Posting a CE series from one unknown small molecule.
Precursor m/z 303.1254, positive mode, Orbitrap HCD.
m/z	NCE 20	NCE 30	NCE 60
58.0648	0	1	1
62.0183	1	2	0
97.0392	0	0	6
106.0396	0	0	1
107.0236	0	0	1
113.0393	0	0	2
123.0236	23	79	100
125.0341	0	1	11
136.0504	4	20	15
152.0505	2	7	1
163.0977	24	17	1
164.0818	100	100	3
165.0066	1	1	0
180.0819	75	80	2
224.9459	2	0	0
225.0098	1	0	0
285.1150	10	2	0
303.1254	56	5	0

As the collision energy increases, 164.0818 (C8H10N3O+) gives way to 123.0236 (C7H4FO+) as the dominant ion.
{"adduct": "[M+H]+", "fragments": "180.0819 C10H11FNO+; 164.0818 C8H10N3O+; 163.0977 C8H11N4+; 136.0504 C6H6N3O+; 125.0341 C5H5N2O2+; 123.0236 C7H4FO+", "formula": "C15H15FN4O2", "smiles": "O=C(NCCCNC(=O)c1ccccc1F)c1cnccn1", "name": "N-{3-[(2-fluorobenzoyl)amino]propyl}-2-pyrazinecarboxamide"}
